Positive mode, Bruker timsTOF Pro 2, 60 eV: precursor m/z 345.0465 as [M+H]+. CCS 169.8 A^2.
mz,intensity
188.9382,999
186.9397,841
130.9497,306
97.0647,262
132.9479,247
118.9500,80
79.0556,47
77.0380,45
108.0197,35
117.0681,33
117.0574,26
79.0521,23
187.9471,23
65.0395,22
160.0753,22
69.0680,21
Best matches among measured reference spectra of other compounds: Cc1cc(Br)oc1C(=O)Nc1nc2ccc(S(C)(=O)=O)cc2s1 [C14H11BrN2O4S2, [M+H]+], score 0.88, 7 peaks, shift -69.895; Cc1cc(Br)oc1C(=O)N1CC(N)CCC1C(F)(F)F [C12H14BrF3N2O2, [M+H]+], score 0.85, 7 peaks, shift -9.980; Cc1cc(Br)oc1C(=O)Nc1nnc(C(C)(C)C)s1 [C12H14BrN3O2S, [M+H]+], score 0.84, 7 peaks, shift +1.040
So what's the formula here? C13H17BrN2O4
What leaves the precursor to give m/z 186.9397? C7H14N2O2
State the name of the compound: 4-{[(5-bromo-3-methylfuran-2-yl)formamido]methyl}oxane-4-carboxamide
2D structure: N(CC1(C(N)=O)CCOCC1)C(=O)c1oc(Br)cc1C
